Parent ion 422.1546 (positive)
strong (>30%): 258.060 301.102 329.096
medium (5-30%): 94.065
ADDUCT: [M+H]+
CANDIDATE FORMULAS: C20H24FN3O4S (+0.4 ppm), C13H28ClN3O10 (+2.4 ppm), C19H29ClFNO4S (-3.9 ppm), C20H27ClF3NOS (+4.6 ppm); 84 CHNOPSFCl formulas within 5 ppm
FORMULA: C20H24FN3O4S
PRECURSOR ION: C20H25FN3O4S+
FRAGMENTS: 329.096 C14H18FN2O4S+, 301.102 C13H18FN2O3S+, 258.060 C11H13FNO3S+, 94.065 C6H8N+
GROUPS: amide, sulfonamide, benzene ring, aryl fluoride
SMILES: CCN(CC)S(=O)(=O)c1cc(C(=O)NC(C)C(=O)Nc2ccccc2)ccc1F
INSTRUMENT: Orbitrap ID-X
COLLISION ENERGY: NCE 15%
